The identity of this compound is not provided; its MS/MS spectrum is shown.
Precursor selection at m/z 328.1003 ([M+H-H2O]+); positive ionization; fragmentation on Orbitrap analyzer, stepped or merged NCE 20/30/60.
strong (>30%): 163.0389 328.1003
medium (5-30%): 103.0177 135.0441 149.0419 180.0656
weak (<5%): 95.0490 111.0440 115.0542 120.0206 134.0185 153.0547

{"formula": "C18H19NO4S", "rdbe": "10", "groups": "ester, amide, alcohol, methoxy, benzene ring, thiophene", "smiles": "COC(=O)c1ccc(C(=O)NCC2(O)CCCc3sccc32)cc1"}
